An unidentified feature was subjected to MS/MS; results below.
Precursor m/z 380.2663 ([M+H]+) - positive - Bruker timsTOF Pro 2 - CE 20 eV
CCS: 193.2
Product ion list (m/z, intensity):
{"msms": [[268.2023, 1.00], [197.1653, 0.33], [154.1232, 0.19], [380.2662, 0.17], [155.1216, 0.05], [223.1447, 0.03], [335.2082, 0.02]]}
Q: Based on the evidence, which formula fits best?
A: C19H33N5O3
Q: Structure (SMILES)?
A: CCNC(=O)N1CCC(NC(c2nc(C(C)C)no2)C2CCOCC2)CC1
Q: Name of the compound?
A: N-ethyl-4-{[(oxan-4-yl)[3-(propan-2-yl)-1,2,4-oxadiazol-5-yl]methyl]amino}piperidine-1-carboxamide
